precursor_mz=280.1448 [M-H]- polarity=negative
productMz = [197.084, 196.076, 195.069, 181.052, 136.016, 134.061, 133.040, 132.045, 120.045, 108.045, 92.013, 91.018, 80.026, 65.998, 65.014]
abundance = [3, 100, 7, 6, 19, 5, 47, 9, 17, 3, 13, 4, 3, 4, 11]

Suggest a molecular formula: C17H19N3O. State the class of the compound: Amines. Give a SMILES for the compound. Cc1ccc(N(CC2=NCCN2)c2cccc(O)c2)cc1. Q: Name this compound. phentolamine. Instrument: Orbitrap ID-X. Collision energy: 60% (normalized).
